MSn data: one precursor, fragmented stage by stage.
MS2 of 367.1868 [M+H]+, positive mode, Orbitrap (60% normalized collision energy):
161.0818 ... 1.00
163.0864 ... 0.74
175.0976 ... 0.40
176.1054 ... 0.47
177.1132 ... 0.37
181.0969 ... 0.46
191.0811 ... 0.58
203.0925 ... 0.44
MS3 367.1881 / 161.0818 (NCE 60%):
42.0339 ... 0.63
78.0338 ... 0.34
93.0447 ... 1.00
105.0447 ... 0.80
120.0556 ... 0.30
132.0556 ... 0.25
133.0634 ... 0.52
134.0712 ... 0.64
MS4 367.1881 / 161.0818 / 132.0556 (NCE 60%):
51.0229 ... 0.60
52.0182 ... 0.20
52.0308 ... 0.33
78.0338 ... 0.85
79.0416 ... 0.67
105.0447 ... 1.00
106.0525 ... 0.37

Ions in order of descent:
C19H23N6O2+, minus C11H14N2O2 gives C8H9N4+, minus CH3N gives C7H6N3+
Formula: C19H22N6O2. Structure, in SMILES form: CN(C)c1nc2ccc(NC(=O)c3cncc(N4CCOCC4)c3)cc2[nH]1.
